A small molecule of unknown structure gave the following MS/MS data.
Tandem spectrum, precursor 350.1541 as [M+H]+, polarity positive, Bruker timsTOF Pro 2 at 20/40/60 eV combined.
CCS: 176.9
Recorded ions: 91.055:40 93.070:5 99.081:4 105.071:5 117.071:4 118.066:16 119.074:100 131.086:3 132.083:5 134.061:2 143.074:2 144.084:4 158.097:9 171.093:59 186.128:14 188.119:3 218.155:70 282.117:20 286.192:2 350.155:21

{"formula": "C17H23N3O3S", "groups": "methoxy; sulfonamide; benzene ring; pyrazole", "smiles": "COCC1(S(=O)(=O)NCc2ccc(Cn3cccn3)cc2)CCC1", "name": "1-(methoxymethyl)-N-({4-[(1H-pyrazol-1-yl)methyl]phenyl}methyl)cyclobutane-1-sulfonamide"}
